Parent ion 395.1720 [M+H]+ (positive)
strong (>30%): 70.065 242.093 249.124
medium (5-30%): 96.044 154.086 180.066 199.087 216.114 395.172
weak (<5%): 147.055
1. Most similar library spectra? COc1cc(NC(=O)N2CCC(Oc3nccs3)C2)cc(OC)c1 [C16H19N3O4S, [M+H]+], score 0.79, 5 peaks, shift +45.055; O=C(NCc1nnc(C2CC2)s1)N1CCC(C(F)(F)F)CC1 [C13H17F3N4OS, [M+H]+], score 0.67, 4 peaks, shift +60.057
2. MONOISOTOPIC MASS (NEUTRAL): 394.1641
3. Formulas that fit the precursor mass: C21H22N4O4 (+1.6 ppm), C22H18N8 (-1.8 ppm), C9H25F3N10S2 (-2.5 ppm), C18H26ClF3N2O2 (+3.1 ppm), C13H26N6O6S (+3.2 ppm); 60 CHNOPSFCl formulas within 5 ppm
4. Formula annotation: C21H22N4O4
5. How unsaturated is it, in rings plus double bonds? 13
6. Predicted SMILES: c1nc2ccccc2nc1OC1CCN(C(=O)Nc2cccc(OC)c2OC)C1
7. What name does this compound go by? N-(2,3-dimethoxyphenyl)-3-(quinoxalin-2-yloxy)pyrrolidine-1-carboxamide
8. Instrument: Orbitrap ID-X
9. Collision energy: NCE 20
